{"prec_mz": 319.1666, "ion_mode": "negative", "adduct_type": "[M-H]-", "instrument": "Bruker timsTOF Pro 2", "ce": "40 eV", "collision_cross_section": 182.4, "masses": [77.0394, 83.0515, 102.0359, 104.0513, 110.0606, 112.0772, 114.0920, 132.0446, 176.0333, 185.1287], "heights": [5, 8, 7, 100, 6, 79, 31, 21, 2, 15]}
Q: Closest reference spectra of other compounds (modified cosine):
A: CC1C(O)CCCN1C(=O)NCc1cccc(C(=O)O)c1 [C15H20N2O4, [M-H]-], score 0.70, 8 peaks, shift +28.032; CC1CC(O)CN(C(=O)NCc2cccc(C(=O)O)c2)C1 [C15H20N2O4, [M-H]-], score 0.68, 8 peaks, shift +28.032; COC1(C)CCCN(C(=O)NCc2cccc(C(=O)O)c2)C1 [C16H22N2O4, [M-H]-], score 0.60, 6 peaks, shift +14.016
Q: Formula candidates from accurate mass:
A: C17H24N2O4 (+0.8 ppm), C17H24F4O (-7.7 ppm), C15H23F3N2O2 (+8.5 ppm); 27 CHNOPSFCl formulas within 10 ppm
Q: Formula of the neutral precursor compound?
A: C17H24N2O4
Q: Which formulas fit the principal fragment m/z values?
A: 185.1287 C9H17N2O2-, 132.0446 C8H6NO-, 114.0920 C6H12NO-, 112.0772 C6H10NO-, 110.0606 C6H8NO-, 104.0513 C7H6N-, 102.0359 C7H4N-, 83.0515 C5H7O-
Q: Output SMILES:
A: CCOCC1CCCN(C(=O)NCc2ccc(C(=O)O)cc2)C1
Q: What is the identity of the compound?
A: 4-({[3-(ethoxymethyl)piperidine-1-carbonyl]amino}methyl)benzoic acid
